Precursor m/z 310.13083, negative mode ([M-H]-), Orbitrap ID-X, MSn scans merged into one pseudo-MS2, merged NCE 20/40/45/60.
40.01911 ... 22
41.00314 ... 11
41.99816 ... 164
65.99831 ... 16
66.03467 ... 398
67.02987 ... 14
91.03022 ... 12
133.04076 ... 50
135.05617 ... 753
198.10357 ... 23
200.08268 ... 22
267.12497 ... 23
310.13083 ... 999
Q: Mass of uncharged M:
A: 311.1382
Q: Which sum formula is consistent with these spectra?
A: C16H17N5O2
Q: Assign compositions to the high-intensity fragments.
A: 135.05617 C7H7N2O-; 133.04076 C7H5N2O-; 41.99816 CNO-
Q: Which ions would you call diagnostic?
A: 41.99816 = cyanate
Q: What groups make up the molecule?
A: amide, pyrimidine
Q: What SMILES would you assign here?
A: n1c(C(=O)Nc2cnc(CC3CC3)nc2)cc(=O)[nH]c1C1CC1
